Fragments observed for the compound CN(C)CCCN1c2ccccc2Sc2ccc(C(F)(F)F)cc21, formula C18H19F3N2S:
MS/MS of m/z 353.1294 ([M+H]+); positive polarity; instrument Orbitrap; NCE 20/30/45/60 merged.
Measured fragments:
strong (>30%): 58.065 86.096
medium (5-30%): 248.069 353.130
weak (<5%): 280.041
